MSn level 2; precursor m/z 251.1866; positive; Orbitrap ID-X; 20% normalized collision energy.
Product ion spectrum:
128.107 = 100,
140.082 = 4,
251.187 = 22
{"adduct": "[M+H]+", "candidate_formulas": "C13H22N4O (-0.2 ppm), C10H23FN4O2 (-4.7 ppm)", "formula": "C13H22N4O", "fragments": "128.107 C7H14NO+", "groups": "alcohol; tertiary amine; piperidine", "smiles": "C1(O)CCN(Cc2nnc(C3CC3)n2C)CC1C"}
